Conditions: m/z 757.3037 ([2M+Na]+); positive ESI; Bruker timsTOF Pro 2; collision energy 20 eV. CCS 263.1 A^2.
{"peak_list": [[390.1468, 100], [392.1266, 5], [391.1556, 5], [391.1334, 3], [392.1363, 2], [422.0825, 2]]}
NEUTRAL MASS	367.1566
FORMULA	C17H25N3O4S
